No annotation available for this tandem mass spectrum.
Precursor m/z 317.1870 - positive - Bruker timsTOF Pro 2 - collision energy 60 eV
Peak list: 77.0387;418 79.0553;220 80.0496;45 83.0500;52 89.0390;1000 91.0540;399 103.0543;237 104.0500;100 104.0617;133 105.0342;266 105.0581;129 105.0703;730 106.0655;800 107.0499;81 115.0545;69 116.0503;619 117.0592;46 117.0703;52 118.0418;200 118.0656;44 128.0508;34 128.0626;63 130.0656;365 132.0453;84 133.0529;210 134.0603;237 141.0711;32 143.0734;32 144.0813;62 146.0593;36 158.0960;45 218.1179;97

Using [M+H]+, the arithmetic 317.1870 - 1.0073 gives 316.1797 Da for M.
Candidates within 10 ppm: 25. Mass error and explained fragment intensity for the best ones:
C18H24N2O3 +3.3 ppm, 99%
C16H21FN6 -4.6 ppm, 85%
C11H21FN8O2 +8.1 ppm, 82%
Peak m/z 105.0342 is consistent with C7H5O+, a subformula of C18H24N2O3 but not of C16H21FN6.
Best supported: C18H24N2O3, mass error +3.3 ppm, RDBE 8.
Interpreting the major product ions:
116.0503 C8H6N+, loss of C10H19NO3
106.0655 C7H8N+, loss of C11H17NO3
91.0540 C7H7+, loss of C11H18N2O3; benzyl/tropylium
89.0390 C7H5+, loss of C11H20N2O3
77.0387 C6H5+, loss of C12H20N2O3; phenyl
Suggested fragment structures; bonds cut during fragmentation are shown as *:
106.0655 *NCc1ccc(*)cc1
91.0540 *Cc1ccc(*)cc1
89.0390 *Cc1ccc(*)cc1
77.0387 *c1ccc(*)cc1
Confirmed: O=C(NCc1ccc(C(=O)N2C3COCC2C3)cc1)C(C)(C)C (C18H24N2O3).
